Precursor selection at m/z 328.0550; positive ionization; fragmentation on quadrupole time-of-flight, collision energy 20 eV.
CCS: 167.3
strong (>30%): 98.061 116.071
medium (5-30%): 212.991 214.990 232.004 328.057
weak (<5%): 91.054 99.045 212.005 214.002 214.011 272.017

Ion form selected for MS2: [M+H]+
Exact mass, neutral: 327.0470
Molecular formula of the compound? C14H18BrNO3
Connectivity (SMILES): CC(CO)(NC(=O)C1CC(O)C1)c1cccc(Br)c1
